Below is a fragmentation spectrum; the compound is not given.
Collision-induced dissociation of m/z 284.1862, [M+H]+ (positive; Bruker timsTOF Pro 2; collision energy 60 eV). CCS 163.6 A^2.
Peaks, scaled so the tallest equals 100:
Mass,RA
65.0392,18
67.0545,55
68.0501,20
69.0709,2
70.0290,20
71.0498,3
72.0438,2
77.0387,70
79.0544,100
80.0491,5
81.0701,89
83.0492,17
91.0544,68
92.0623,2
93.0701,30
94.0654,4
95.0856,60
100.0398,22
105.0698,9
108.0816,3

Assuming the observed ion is [M+H]+, M is 284.1862 - 1.0073 = 283.1789 Da.
A 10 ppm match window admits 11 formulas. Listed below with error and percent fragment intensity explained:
C15H25NO4 +2.0 ppm, 100%
C16H21N5 -2.7 ppm, 96%
C13H22FN5O -6.8 ppm, 100%
C16H26FNS +6.8 ppm, 89%
C15H26ClN3 -9.2 ppm, 93%
Tied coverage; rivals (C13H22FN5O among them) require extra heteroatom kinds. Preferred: C15H25NO4, +2.0 ppm, RDBE 4.
Formulas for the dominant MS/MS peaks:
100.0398 C4H6NO2+, loss of C11H20O2
95.0856 C7H11+, loss of C8H15NO4
93.0701 C7H9+, loss of C8H17NO4
91.0544 C7H7+, loss of C8H19NO4
81.0701 C6H9+, loss of C9H17NO4
79.0544 C6H7+, loss of C9H19NO4
77.0387 C6H5+, loss of C9H21NO4
68.0501 C4H6N+, loss of C11H20O4
67.0545 C5H7+, loss of C10H19NO4
The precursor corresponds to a C15H25NO4 species with structure COC1CN(C(=O)C2(C3CC3)CCOCC2)CC1OC.
